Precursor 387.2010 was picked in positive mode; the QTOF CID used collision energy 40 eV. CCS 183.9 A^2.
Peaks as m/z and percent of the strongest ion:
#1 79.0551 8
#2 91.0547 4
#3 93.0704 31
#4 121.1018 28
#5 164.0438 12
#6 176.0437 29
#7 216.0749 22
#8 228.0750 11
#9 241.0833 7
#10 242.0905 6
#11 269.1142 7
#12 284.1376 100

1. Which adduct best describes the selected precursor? [M+H]+
2. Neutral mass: 386.1930
3. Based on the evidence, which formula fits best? C18H25F3N4O2
4. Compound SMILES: COCCC(=O)NC1C2CCCN(c3nccc(C(F)(F)F)n3)C2C1(C)C
